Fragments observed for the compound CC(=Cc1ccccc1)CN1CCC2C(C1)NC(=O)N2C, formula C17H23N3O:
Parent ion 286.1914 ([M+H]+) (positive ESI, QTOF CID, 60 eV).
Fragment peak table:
mz[91.055] = 100
mz[103.055] = 3
mz[115.055] = 15
mz[116.062] = 21
mz[128.062] = 5
mz[129.070] = 9
mz[131.086] = 11
